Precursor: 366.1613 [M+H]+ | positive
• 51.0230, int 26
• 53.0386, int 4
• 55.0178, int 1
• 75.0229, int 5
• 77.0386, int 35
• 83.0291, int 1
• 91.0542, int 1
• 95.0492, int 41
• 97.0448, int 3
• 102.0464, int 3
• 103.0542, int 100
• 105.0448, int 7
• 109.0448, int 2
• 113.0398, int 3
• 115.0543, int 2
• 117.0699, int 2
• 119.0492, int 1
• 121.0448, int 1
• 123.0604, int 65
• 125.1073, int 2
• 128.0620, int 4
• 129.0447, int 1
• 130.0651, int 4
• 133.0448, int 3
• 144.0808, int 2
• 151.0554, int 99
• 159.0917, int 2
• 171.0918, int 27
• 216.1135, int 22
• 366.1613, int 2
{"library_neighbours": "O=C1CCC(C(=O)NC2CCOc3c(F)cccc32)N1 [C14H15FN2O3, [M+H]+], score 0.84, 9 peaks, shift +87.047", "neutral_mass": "365.1540", "formula": "C21H20FN3O2", "precursor_ion": "C21H21FN3O2+", "smiles": "Cc1nn(CC(=O)NC2CCOc3ccc(F)cc32)cc1-c1ccccc1", "instrument": "Orbitrap ID-X, MSn scans merged into one pseudo-MS2", "collision_energy": "NCE 20/30/40/60 merged"}
